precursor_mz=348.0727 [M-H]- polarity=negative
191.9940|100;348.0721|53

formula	C14H17F2NO5S
rdbe	6
smiles	O=C(O)C(CNS(=O)(=O)c1cccc(F)c1F)C1CCOCC1
instrument	Bruker timsTOF Pro 2
collision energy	20 eV
ccs	172.6
